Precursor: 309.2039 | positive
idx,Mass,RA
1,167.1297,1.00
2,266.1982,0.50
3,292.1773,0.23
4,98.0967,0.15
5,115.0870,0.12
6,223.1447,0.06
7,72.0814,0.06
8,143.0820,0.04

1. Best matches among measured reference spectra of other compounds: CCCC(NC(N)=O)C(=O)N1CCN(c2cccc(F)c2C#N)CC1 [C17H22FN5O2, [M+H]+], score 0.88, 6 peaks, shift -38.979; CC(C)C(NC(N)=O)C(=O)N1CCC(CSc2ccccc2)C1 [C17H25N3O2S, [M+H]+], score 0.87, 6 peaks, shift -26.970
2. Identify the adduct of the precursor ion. [M+H]+
3. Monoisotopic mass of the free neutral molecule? 308.1961
4. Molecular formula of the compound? C14H24N6O2
5. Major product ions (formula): 292.1773 C14H22N5O2+, 266.1982 C13H24N5O+, 167.1297 C8H15N4+
6. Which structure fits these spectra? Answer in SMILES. CCCC(NC(N)=O)C(=O)N1CCC(Cn2cncn2)CC1
7. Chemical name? [(2R)-1-oxo-1-{4-[(1H-1,2,4-triazol-1-yl)methyl]piperidin-1-yl}pentan-2-yl]urea
8. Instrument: Bruker timsTOF Pro 2
9. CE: 20 eV
10. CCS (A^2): 169.9
